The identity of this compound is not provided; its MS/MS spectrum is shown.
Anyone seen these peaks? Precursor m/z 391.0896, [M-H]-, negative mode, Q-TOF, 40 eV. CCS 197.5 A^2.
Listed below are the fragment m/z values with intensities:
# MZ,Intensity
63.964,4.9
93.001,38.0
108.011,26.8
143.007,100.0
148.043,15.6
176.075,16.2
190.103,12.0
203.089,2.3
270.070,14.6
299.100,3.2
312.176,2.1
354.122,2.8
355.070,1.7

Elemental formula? C16H22ClFN2O4S
Translate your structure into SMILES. CCS(=O)(=O)N1CCC(N(CC(=O)O)Cc2ccc(F)cc2Cl)CC1
